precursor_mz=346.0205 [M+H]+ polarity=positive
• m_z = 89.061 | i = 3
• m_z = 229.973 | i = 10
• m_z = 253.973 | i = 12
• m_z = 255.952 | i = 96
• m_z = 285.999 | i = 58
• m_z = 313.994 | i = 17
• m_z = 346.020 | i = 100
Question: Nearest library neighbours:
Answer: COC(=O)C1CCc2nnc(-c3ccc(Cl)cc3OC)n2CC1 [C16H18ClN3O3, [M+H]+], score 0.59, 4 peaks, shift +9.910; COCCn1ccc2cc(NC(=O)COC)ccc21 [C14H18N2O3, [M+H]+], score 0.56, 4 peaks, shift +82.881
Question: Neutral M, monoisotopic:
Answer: 345.0124
Question: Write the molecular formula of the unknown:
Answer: C12H13BrFN3O3
Question: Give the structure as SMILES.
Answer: COCC(OC)C(=O)Nc1nc2cc(Br)c(F)cc2[nH]1
Question: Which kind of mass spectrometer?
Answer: Bruker timsTOF Pro 2
Question: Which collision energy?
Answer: 20 eV
Question: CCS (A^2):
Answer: 171.3
